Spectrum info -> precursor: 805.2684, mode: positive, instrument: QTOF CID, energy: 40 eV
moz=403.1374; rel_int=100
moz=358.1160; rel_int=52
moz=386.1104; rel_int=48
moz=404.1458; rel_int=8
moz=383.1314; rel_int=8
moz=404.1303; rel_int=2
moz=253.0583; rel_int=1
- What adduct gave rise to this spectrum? [2M+H]+
- What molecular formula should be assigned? C20H17F3N4O2
- Proposed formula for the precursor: C40H35F6N8O4+
- 2D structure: Cc1ccccc1-n1ncc(C(=O)Nc2ccc(CC(N)=O)cc2)c1C(F)(F)F
